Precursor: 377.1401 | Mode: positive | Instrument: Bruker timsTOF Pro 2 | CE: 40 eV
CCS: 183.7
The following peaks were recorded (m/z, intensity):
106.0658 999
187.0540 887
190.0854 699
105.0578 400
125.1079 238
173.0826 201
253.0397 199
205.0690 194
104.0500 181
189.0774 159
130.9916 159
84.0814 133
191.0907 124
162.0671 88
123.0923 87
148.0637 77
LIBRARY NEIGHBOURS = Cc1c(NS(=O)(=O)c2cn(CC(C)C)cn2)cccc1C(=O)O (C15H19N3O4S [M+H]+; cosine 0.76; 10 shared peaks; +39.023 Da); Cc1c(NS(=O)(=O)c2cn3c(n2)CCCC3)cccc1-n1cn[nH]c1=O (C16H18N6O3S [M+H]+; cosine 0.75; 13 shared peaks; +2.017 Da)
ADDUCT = [M+H]+
NEUTRAL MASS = 376.1318
CANDIDATE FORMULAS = C14H27Cl2FN2O4 (-1.0 ppm), C18H23F3O3S (+2.2 ppm), C16H20N6O3S (+2.8 ppm), C12H20N6O8 (-3.8 ppm), C16H25FN2O3S2 (+10.0 ppm); 121 CHNOPSFCl formulas within 10 ppm
FORMULA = C16H20N6O3S
GROUPS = aniline nitrogen; sulfonamide; benzene ring; imidazole
NAME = N-[2-methyl-3-(5-oxo-4,5-dihydro-1H-1,2,4-triazol-4-yl)phenyl]-1-(2-methylpropyl)-1H-imidazole-4-sulfonamide
SMILES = Cc1c(NS(=O)(=O)c2cn(CC(C)C)cn2)cccc1-n1cn[nH]c1=O
